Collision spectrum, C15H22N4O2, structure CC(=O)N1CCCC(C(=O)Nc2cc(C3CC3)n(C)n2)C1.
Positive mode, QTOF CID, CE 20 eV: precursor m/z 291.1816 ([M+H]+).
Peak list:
strong (>30%): 291.1823 [C15H23N4O2+] 154.0871 [C8H12NO2+] 138.1034 [C7H12N3+]
medium (5-30%): 273.1722 [C15H21N4O+] 249.1713 [C13H21N4O+] 231.1608 [C13H19N4+] 126.0922 [C7H12NO+] 112.0764 [C6H10NO+]
weak (<5%): 162.1026 [C9H12N3+] 84.0820 [C5H10N+]
Collision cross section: 170.3
